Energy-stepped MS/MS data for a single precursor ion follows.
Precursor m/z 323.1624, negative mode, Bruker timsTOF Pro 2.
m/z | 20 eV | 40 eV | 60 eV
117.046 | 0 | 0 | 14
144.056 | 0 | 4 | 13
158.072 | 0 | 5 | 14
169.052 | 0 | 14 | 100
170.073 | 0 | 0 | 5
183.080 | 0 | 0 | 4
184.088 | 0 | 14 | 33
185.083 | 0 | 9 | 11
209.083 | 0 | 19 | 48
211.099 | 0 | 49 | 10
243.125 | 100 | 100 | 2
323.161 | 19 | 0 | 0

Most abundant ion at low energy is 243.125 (C13H15N4O-); at high energy it is 169.052 (C9H5N4-).
ADDUCT	[M-H]-
FRAGMENTS	243.125 C13H15N4O-; 211.099 C12H11N4-; 209.083 C12H9N4-; 185.083 C10H9N4-; 184.088 C11H10N3-; 169.052 C9H5N4-; 158.072 C9H8N3-; 144.056 C8H6N3-
FORMULA	C17H20N6O
SMILES	COC1CC(c2nc(-c3cccnc3)c[nH]2)N(Cc2ccn[nH]2)C1
